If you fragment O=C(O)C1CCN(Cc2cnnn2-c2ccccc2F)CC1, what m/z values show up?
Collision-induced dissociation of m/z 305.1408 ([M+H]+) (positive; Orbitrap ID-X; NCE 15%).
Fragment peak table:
- 142.0862 100 "C7H12NO2+"
- 277.1349 40
- 305.1414 16 "C15H18FN4O2+"
- 216.1021 9
- 148.0557 6
- 257.1285 2
- 231.1294 2
